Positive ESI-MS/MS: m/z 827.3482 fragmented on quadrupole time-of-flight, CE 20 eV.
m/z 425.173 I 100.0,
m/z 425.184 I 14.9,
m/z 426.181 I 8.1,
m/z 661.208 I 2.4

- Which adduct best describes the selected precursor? [2M+Na]+
- Formula: C21H26N2O6
